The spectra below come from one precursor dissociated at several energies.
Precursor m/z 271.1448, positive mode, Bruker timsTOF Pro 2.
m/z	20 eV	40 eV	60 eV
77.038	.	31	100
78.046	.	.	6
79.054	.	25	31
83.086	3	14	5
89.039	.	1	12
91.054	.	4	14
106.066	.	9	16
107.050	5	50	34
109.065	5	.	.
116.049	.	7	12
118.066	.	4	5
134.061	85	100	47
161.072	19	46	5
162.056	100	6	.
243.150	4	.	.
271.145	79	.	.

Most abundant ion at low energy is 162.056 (C9H8NO2+); at high energy it is 77.038 (C6H5+).
ADDUCT	[M+H-CH3OH]+
FRAGMENTS	162.056 C9H8NO2+, 161.072 C9H9N2O+, 134.061 C8H8NO+, 107.050 C7H7O+, 91.054 C7H7+, 89.039 C7H5+, 83.086 C6H11+, 79.054 C6H7+
FORMULA	C17H22N2O3
SMILES	COc1cc(C)ccc1OCc1noc(C2CCCCC2)n1
NAME	5-cyclohexyl-3-[(2-methoxy-4-methylphenoxy)methyl]-1,2,4-oxadiazole
